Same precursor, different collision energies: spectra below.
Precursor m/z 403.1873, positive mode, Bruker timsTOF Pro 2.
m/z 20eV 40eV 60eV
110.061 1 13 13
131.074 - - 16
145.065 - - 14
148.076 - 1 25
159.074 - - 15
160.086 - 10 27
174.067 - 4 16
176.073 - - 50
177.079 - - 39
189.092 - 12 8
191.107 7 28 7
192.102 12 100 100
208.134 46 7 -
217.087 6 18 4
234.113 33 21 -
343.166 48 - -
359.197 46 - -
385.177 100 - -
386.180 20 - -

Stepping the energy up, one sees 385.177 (C21H25N2O5+) lose its lead to 192.102 (C11H14NO2+).
- Precursor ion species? [M+H]+
- Formula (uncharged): C21H26N2O6
- Annotation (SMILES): COc1cc2c(cc1OC)C(CC(=O)O)N(C(=O)CCc1c(C)noc1C)CC2
